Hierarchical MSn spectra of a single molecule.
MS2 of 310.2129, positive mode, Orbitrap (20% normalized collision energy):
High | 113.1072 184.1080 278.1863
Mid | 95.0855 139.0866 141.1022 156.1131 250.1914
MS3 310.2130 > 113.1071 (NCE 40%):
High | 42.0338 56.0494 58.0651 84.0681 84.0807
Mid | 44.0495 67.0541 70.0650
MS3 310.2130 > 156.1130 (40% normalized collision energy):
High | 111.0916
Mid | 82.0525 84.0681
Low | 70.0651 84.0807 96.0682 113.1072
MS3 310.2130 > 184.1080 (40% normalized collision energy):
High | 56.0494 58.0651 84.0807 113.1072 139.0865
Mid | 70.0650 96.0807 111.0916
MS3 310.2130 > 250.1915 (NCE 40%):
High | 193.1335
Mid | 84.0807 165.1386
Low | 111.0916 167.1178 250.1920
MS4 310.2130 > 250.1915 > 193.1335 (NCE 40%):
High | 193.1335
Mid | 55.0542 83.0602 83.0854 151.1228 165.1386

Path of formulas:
C16H28N3O3+ -(C10H15NO3)-> C6H13N2+
C16H28N3O3+ -(C9H14O2)-> C7H14N3O+
C16H28N3O3+ -(C8H14O)-> C8H14N3O2+
C16H28N3O3+ -(C2H4O2)-> C14H24N3O+ -(C3H7N)-> C11H17N2O+
How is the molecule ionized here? [M+H]+. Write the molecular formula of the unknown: C16H27N3O3. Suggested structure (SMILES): COC1(CNC(=O)N2CCN(C3CC3)C(=O)C2)CCCCC1.
